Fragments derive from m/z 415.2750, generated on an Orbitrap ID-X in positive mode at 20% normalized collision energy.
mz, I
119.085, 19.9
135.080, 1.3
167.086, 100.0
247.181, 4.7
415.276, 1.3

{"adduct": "[M+H]+", "formula": "C28H34N2O", "precursor_ion": "C28H35N2O+", "fragments": "247.181 C15H23N2O+; 167.086 C13H11+; 119.085 C9H11+", "class": "Diphenylmethanes", "smiles": "c1ccc(CCCN2CCN(CCOC(c3ccccc3)c3ccccc3)CC2)cc1"}
